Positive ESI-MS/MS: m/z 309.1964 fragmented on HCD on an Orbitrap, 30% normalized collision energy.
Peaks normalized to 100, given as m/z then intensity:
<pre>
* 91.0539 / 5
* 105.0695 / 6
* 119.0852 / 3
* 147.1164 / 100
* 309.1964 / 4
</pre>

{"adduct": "[M+H]+", "precursor_ion": "C20H25N2O+", "fragments": "147.1164 C11H15+; 105.0695 C8H9+; 91.0539 C7H7+", "diagnostic_ions": "91.0539 = benzyl/tropylium", "formula": "C20H24N2O", "rdbe": "10", "groups": "alcohol; benzene ring; imidazole", "smiles": "CCC(C)c1ccc(Cn2c(C(C)O)nc3ccccc32)cc1"}
